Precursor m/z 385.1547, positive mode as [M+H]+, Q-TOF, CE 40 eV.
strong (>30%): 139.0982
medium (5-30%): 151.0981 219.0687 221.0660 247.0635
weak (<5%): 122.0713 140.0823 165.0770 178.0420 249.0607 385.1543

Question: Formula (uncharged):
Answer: C19H21ClN6O
Question: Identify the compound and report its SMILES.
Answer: Cc1nn(-c2ccc(Cl)cc2)c(C)c1CC(=O)Nc1nccc(N(C)C)n1
Question: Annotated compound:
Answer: 2-[1-(4-chlorophenyl)-3,5-dimethyl-1H-pyrazol-4-yl]-N-[4-(dimethylamino)pyrimidin-2-yl]acetamide
